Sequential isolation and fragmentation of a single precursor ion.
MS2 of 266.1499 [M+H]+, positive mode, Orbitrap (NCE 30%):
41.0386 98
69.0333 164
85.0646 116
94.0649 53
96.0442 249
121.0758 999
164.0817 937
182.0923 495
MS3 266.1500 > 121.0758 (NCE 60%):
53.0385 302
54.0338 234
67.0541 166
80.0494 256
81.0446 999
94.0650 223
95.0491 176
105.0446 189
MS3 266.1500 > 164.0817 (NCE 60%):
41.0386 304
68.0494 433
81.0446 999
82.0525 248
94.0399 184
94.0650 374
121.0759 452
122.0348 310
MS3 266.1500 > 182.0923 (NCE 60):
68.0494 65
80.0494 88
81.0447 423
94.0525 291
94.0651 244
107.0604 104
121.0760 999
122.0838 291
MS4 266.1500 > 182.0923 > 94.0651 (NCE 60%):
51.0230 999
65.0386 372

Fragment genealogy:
C13H20N3O3+ -(C6H11NO3)-> C7H9N2+
C13H20N3O3+ -(C5H10O2)-> C8H10N3O+
C13H20N3O3+ -(C5H8O)-> C8H12N3O2+ -(C2H4N2O2)-> C6H8N+
Proposed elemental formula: C13H19N3O3
Annotated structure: O=C(NOC1CCCCO1)C1CCCn2nccc21
